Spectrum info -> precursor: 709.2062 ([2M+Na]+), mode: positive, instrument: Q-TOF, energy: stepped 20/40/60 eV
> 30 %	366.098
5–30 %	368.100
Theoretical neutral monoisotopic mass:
343.1090
Formula:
C15H21NO6S
